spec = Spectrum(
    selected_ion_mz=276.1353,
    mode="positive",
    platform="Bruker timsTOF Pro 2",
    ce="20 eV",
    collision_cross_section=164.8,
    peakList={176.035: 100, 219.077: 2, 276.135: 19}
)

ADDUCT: [M+H]+
NEUTRAL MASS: 275.1270
CANDIDATE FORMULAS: C11H18FN3O4 (-0.4 ppm), C12H22NO4P (-2.3 ppm), C14H17N3O3 (+3.8 ppm), C8H18N7O2P (+7.5 ppm); 17 CHNOPSFCl formulas within 10 ppm
FORMULA: C14H17N3O3
GROUPS: amide, lactam, secondary amine, benzene ring, piperazine
SMILES: CC1CNCCN1C(=O)c1cccc2c1OCC(=O)N2
